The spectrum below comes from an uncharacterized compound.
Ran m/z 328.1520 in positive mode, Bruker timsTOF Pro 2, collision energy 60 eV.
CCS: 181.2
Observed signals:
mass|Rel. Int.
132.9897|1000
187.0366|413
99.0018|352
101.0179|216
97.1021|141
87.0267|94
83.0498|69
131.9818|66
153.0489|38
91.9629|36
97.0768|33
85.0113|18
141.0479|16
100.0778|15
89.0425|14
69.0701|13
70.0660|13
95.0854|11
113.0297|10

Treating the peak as [M+H]+ leaves a neutral of 328.1520 - 1.0073 = 327.1447 Da.
Filtering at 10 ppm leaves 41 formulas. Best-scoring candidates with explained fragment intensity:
C15H25N3OS2 +2.5 ppm, 99%
C14H27ClFNO2S +3.7 ppm, 88%
C13H27FNO3PS +4.3 ppm, 97%
C12H23F2N3O3S +5.8 ppm, 80%
C8H22FN9S2 +7.2 ppm, 95%
In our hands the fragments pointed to C15H25N3OS2: +2.5 ppm, RDBE 5.
The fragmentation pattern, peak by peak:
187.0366 C7H11N2S2+, loss of C8H15NO
132.9897 C3H5N2S2+, loss of C12H21NO
101.0179 C3H5N2S+, loss of C12H21NOS
99.0018 C3H3N2S+, loss of C12H23NOS
97.1021 C7H13+, loss of C8H13N3OS2
Proposed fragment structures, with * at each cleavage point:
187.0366 *C(Sc1nnc(C)s1)C(C)C
132.9897 *Sc1nnc(C)s1
101.0179 *c1nnc(C)s1
99.0018 *c1nnc(C)s1
Assigned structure Cc1nnc(SC(C(=O)NC2CCCCCC2)C(C)C)s1; molecular formula C15H25N3OS2.
